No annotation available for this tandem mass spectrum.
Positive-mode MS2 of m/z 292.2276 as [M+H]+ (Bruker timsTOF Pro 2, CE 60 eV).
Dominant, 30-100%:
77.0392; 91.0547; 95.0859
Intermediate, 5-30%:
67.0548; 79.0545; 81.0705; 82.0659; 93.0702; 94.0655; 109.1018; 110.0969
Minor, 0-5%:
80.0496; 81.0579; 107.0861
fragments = 95.0859 C7H11+; 93.0702 C7H9+; 91.0547 C7H7+; 82.0659 C5H8N+; 77.0392 C6H5+
formula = C18H29NO2
smiles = CCOC1CC(NC(=O)CC2CC3CCC2C3)C12CCC2
